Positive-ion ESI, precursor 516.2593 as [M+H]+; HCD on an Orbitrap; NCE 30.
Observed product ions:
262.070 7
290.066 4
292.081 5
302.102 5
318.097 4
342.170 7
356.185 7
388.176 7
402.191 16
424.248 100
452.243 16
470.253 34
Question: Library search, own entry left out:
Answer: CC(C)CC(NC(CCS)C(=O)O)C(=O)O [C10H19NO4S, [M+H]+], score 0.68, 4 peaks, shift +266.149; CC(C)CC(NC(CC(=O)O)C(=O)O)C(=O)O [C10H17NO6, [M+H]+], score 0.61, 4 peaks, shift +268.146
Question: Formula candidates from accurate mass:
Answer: C28H37NO8 (+0.2 ppm), C22H38F4N3O4P (-3.1 ppm), C26H42FNO4S2 (-3.7 ppm), C15H38F4N9O2PS (-4.4 ppm); 106 CHNOPSFCl formulas within 5 ppm
Question: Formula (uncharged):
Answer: C28H37NO8
Question: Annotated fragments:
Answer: 470.253 C27H36NO6+; 424.248 C26H34NO4+; 402.191 C22H28NO6+
Question: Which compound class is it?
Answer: Carboxylic acids and derivatives / Amino acids, peptides, and analogues
Question: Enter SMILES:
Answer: OC(=O)C(CCC(=O)O)N1Cc2c(cc(O)c3c2OC(C)(CCC=C(C)CCC=C(C)C)C(O)C3)C1=O
